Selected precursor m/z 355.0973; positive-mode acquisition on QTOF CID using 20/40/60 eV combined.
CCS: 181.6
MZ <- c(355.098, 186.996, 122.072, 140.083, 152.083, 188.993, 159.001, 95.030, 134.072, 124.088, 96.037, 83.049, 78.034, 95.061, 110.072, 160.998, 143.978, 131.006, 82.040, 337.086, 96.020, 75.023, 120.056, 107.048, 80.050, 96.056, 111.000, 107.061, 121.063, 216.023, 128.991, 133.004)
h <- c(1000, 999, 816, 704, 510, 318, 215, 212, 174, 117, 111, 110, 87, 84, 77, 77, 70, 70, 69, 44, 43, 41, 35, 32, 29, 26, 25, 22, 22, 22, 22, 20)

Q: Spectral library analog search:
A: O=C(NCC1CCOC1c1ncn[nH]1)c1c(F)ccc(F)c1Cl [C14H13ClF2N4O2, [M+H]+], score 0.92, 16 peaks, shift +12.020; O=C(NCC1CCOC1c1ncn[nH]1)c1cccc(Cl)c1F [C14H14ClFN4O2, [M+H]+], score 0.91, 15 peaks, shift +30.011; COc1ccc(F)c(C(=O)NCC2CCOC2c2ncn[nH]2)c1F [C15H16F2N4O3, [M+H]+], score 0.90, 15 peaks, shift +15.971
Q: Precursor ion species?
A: [M+H]+
Q: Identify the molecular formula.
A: C15H16ClFN4O3
Q: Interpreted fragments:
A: 186.996 C8H5ClFO2+; 159.001 C7H5ClFO+; 95.030 C6H4F+
Q: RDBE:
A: 9
Q: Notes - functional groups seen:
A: amide; methoxy; benzene ring; aryl fluoride; aryl chloride
Q: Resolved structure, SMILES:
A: COc1cc(Cl)c(F)c(C(=O)NCC2CCOC2c2ncn[nH]2)c1
Q: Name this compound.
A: 3-chloro-2-fluoro-5-methoxy-N-{[(2S,3S)-2-(1H-1,2,4-triazol-5-yl)oxolan-3-yl]methyl}benzamide
